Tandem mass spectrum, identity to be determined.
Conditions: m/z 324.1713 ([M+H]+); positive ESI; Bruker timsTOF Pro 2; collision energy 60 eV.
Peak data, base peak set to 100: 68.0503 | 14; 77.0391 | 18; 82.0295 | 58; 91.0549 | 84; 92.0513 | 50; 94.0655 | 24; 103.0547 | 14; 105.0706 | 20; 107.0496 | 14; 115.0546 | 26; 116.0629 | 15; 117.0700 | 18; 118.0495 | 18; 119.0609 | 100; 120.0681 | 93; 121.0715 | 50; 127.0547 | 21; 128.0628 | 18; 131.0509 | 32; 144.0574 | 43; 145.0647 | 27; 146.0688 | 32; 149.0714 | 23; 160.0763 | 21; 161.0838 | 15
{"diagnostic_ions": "91.0549 = benzyl/tropylium", "formula": "C19H21N3O2", "rdbe": "11", "smiles": "c1cccc(OC)c1C1CCN(C(=O)c2cnc(C3CC3)nc2)C1"}
